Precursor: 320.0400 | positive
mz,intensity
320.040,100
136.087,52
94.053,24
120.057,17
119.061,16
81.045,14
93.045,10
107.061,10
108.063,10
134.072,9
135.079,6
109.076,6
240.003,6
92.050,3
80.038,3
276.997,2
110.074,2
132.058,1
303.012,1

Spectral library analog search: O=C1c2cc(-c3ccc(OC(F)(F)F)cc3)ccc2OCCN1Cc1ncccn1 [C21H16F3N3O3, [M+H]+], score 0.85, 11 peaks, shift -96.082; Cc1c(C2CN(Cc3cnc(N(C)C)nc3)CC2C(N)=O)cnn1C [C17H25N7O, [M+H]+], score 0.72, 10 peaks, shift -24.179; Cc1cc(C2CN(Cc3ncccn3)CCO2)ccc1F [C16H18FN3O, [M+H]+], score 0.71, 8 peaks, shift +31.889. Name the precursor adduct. [M+H]+. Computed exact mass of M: 319.0320. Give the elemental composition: C14H14BrN3O. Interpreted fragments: 136.087 C7H10N3+, 120.057 C6H6N3+, 94.053 C5H6N2+. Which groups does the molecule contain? tertiary amine; benzene ring; pyrimidine; aryl bromide. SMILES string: Brc1ccc2c(c1)CN(Cc1ncccn1)CCO2. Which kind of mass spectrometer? Bruker timsTOF Pro 2. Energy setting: 20/40/60 eV combined. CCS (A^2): 163.4.
